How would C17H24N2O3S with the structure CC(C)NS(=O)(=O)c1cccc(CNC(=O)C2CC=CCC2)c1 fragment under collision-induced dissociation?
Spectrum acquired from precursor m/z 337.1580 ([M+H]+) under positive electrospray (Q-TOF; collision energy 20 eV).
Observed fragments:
MAJOR (> 30 %): 295.112 [C14H19N2O3S+],337.159 [C17H25N2O3S+] | MODERATE (5–30 %): 139.022 [C7H7OS+],170.028 [C7H8NO2S+],212.075 [C10H14NO2S+],213.034 | MINOR (≤ 5 %): 235.079
